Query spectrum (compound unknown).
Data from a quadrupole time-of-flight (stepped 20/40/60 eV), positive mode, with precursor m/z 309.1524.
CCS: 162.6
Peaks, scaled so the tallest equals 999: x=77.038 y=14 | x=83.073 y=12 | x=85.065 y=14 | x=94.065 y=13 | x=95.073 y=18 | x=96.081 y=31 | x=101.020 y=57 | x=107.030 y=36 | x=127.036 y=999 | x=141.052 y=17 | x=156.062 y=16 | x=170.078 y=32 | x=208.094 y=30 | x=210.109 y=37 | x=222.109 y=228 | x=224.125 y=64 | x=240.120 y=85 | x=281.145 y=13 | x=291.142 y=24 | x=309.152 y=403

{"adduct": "[M+H]+", "formula": "C15H18F2N4O", "groups": "alcohol, tertiary amine, benzene ring, piperidine, aryl fluoride", "smiles": "OC1(Cn2ccnn2)CCCN(Cc2cccc(F)c2F)C1"}
